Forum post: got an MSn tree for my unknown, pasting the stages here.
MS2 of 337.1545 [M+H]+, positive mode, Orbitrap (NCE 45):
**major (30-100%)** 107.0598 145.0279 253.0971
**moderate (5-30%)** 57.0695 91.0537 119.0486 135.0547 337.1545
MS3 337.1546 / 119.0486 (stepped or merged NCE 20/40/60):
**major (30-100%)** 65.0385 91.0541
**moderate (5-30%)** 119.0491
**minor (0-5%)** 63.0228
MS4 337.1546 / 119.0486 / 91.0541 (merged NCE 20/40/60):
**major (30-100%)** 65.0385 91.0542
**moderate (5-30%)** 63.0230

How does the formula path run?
C20H21N2O3+, minus C12H14N2O2 gives C8H7O+, minus CO gives C7H7+
{"formula": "C20H20N2O3", "name": "N-{4-[(3-methylbutanoyl)amino]phenyl}-1-benzofuran-2-carboxamide", "smiles": "CC(C)CC(=O)Nc1ccc(NC(=O)c2cc3ccccc3o2)cc1"}
